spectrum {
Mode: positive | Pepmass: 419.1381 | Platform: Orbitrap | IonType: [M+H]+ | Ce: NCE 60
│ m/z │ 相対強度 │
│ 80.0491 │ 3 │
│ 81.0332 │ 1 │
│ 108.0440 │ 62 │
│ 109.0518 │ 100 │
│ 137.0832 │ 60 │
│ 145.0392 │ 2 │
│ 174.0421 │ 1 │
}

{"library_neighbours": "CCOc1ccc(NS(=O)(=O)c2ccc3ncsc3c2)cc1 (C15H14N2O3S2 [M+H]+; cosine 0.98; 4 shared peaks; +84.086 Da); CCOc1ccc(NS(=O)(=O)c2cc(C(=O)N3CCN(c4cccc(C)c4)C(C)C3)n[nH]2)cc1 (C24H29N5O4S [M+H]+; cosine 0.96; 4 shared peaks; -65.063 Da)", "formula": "C19H22N4O5S", "groups": "amide, aniline nitrogen, sulfonamide, benzene ring, furan, pyrazole", "smiles": "CCOc1ccc(NS(=O)(=O)c2cc(-c3[nH]ncc3C(=O)N(C)C)oc2C)cc1", "name": "5-{4-[(4-ETHOXYPHENYL)SULFAMOYL]-5-METHYLFURAN-2-YL}-N,N-DIMETHYL-1H-PYRAZOLE-4-CARBOXAMIDE"}
